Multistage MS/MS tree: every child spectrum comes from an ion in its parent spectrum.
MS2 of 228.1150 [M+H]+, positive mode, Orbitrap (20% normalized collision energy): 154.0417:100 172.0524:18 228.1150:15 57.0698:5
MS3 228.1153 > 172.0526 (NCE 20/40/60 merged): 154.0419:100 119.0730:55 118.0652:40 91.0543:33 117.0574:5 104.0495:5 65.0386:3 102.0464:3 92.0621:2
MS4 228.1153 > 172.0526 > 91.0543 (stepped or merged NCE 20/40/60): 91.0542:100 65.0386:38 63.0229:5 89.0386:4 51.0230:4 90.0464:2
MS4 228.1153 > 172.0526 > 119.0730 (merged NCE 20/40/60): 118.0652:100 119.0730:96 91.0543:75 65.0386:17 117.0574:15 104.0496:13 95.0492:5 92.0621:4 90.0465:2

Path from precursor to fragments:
C12H19ClNO+ -(C4H8)-> C8H11ClNO+ -(CH4ClNO)-> C7H7+
C12H19ClNO+ -(C4H8)-> C8H11ClNO+ -(ClH2O)-> C8H9N+
1. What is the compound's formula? C12H18ClNO
2. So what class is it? Benzene and substituted derivatives / Halobenzenes
3. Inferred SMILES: CC(C)(C)NCC(O)c1ccccc1Cl
